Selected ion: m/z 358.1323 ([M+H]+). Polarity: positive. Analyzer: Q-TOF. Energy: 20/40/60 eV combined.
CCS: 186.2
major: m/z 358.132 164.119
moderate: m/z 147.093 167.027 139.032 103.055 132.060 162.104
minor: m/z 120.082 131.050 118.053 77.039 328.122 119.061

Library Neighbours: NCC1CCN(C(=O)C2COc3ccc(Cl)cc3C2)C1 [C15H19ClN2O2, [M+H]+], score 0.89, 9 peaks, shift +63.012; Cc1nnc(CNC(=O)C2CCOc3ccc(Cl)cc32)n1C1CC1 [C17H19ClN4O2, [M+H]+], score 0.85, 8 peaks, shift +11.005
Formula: C19H20ClN3O2
Fragments: 167.027 C9H8ClO+; 139.032 C8H8Cl+; 131.050 C9H7O+; 120.082 C8H10N+; 103.055 C8H7+
Rdbe: 11
Smiles: O=C(C1COc2ccc(Cl)cc2C1)N1CCC(c2ccncn2)CC1
